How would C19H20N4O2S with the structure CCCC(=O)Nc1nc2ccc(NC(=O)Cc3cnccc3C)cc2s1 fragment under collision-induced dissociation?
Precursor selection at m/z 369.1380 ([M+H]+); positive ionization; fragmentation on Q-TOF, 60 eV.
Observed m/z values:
n | m/z | abundance | Annotation
1 | 77.0383 | 6 | C6H5+
2 | 79.0538 | 8 | 
3 | 92.0495 | 6 | C6H6N+
4 | 93.0568 | 4 | C6H7N+
5 | 106.0654 | 100 | C7H8N+
6 | 107.0730 | 78 | C7H9N+
7 | 133.0639 | 8 | 
8 | 134.0603 | 53 | C8H8NO+
9 | 164.0274 | 3 | C7H6N3S+
10 | 165.0358 | 15 | 
11 | 166.0436 | 23 | C7H8N3S+
12 | 299.0976 | 5 | C15H15N4OS+
Ion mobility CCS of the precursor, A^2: 192.5
